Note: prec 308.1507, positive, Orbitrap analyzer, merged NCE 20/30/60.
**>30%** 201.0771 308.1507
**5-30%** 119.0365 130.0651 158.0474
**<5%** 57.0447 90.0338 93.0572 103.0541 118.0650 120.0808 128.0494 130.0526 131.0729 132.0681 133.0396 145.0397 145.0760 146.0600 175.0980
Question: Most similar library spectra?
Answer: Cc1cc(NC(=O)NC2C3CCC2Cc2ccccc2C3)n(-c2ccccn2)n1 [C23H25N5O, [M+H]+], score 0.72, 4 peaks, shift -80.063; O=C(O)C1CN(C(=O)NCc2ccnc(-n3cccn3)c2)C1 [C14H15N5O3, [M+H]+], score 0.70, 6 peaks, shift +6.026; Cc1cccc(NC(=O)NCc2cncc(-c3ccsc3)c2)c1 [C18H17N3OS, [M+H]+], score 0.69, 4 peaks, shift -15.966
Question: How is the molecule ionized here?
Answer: [M+H]+
Question: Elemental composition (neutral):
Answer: C17H17N5O
Question: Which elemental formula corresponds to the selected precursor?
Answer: C17H18N5O+
Question: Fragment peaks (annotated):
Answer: 201.0771 C10H9N4O+; 175.0980 C9H11N4+; 119.0365 C7H5NO+
Question: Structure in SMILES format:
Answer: Cc1cn(-c2ccc(NC(=O)Nc3ccccc3C)cc2)nn1
Question: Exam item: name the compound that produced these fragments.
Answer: DDX3-IN-1
